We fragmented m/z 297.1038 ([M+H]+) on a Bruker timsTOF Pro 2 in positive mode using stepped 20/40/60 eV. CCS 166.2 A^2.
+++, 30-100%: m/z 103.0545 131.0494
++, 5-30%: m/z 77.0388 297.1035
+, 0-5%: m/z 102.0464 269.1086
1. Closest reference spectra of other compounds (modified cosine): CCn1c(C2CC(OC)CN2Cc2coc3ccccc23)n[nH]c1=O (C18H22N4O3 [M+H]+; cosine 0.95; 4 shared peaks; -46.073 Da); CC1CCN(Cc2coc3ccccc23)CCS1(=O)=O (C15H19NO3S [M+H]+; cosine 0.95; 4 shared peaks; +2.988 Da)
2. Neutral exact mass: 296.0961
3. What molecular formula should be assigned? C17H13FN2O2
4. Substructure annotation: amide; lactam; benzene ring; aryl fluoride
5. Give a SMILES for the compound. C=Cc1ccc(C(=O)N2CC(=O)Nc3c(F)cccc32)cc1
6. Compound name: 4-(4-ethenylbenzoyl)-8-fluoro-1,2,3,4-tetrahydroquinoxalin-2-one
